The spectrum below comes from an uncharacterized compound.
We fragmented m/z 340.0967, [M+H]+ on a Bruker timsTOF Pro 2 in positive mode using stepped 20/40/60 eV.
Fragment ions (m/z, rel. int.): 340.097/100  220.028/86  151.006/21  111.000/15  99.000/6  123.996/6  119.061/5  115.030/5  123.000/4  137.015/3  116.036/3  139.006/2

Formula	C17H14ClN5O
Name	2-(3-chlorophenyl)-4-methyl-5-{1H,2H,3H-pyrrolo[3,2-c]pyridine-1-carbonyl}-2H-1,2,3-triazole
Smiles	Cc1nn(-c2cccc(Cl)c2)nc1C(=O)N1CCc2cnccc21
